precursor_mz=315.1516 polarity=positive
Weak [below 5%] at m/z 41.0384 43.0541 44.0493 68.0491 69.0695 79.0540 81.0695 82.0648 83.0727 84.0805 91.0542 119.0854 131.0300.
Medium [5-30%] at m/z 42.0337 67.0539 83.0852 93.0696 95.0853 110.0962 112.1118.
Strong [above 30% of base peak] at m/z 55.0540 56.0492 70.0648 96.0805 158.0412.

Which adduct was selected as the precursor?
[M+H]+
Possible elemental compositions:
C15H20F2N2O3 (+0.4 ppm), C12H25Cl2FN4 (+0.9 ppm), C20H23ClO (+1.8 ppm), C12H21F3N2O4 (-3.2 ppm), C13H25F2O4P (-4.9 ppm); 21 CHNOPSFCl formulas within 5 ppm
MolecularFormula:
C15H20F2N2O3
Note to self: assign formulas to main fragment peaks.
158.0412 C7H6F2NO+, 112.1118 C7H14N+, 96.0805 C6H10N+, 70.0648 C4H8N+, 67.0539 C5H7+, 56.0492 C3H6N+, 55.0540 C4H7+, 42.0337 C2H4N+
What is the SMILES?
CCC1(O)CCN(C(=O)Nc2cc(F)c(F)cc2OC)CC1
Which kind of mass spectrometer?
Orbitrap ID-X
Collision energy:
60% (normalized)
